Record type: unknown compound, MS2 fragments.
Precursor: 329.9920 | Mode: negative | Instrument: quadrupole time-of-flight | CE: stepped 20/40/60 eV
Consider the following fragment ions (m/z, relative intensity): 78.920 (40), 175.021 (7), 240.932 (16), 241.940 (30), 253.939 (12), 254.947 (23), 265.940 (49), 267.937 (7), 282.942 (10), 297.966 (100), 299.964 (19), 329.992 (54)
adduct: [M-H]-
neutral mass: 330.9990
precursor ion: C11H13BrN3O2S-
fragments: 297.966 C10H9BrN3OS-; 265.940 C9H5BrN3S-; 78.920 Br-
neutral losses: CH4O (methanol) to 297.966
diagnostic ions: 78.920 = bromide
formula: C11H14BrN3O2S
rdbe: 6
groups: methoxy, thioether, pyridine, imidazole, aryl bromide
smiles: COC(CSc1nc2cc(Br)c(C)nc2[nH]1)OC
